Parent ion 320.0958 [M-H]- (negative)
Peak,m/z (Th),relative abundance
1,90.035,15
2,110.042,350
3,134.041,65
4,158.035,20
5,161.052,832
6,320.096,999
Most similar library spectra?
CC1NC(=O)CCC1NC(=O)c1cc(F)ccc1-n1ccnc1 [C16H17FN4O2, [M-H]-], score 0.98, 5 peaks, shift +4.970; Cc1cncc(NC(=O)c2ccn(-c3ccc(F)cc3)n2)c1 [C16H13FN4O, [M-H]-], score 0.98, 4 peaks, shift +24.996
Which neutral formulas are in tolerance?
C17H12FN5O (+1.5 ppm), C10H22Cl2FN3O3 (+2.7 ppm), C12H21ClN3O3P (+6.8 ppm), C19H15NO4 (+9.2 ppm), C15H22Cl2FNO (-9.9 ppm); 52 CHNOPSFCl formulas within 10 ppm
Best-fit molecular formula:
C17H12FN5O
Fragment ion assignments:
161.052 C9H6FN2-
What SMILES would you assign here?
O=C(Nc1ccc2nccn2c1)c1ccn(-c2ccc(F)cc2)n1
MS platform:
Bruker timsTOF Pro 2
CE:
20/40/60 eV combined
Collision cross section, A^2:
180.5
